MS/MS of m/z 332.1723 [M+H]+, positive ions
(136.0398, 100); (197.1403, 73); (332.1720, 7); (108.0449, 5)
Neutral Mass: 331.1644
Formula: C16H21N5O3
Fragments: 197.1403 C9H17N4O+; 136.0398 C7H6NO2+; 108.0449 C6H6NO+
Smiles: CCCc1n[nH]c(C2CN(C(=O)Cn3ccccc3=O)CCO2)n1
Instrument: Bruker timsTOF Pro 2
Collision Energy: 20 eV
Ccs: 170.6
